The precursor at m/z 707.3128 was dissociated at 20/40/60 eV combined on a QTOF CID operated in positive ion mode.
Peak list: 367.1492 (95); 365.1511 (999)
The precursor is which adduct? [2M+Na]+. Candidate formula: C16H26N2O4S.
